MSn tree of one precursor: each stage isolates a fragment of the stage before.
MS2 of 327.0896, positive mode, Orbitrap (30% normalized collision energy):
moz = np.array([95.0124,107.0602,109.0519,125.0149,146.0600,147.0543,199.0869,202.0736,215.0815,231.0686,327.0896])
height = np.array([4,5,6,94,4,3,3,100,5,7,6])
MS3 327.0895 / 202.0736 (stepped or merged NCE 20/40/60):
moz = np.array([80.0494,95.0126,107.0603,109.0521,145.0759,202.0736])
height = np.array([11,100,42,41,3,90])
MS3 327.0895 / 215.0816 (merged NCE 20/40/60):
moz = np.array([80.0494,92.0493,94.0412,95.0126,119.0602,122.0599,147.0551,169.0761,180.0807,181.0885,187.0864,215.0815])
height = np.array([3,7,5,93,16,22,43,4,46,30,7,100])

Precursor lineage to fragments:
C18H16ClN2O2+, minus C7H6Cl gives C11H10N2O2+
C18H16ClN2O2+, minus C6H5Cl gives C12H11N2O2+
Q: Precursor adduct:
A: [M+H]+
Q: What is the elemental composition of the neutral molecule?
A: C18H15ClN2O2
Q: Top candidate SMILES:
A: O=C(Nc1ccc(NCc2ccc(Cl)cc2)cc1)c1ccco1
